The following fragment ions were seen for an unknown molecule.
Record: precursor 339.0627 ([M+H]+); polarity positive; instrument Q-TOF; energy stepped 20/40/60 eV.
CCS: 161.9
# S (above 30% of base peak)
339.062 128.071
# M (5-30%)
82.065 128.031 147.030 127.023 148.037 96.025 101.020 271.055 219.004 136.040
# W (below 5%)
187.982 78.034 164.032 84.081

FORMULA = C12H13F3N2O4S
SMILES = O=C(O)C1CCCCN1S(=O)(=O)c1cccnc1C(F)(F)F
